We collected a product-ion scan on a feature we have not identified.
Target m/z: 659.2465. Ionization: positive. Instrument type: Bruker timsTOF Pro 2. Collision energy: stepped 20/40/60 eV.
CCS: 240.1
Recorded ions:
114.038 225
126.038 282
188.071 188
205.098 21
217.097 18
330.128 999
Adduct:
[2M+H]+
Formula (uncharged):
C17H19N3O2S
Please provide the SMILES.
Cc1nc(C)c(CNC(=O)c2cccc(N3CCCC3=O)c2)s1
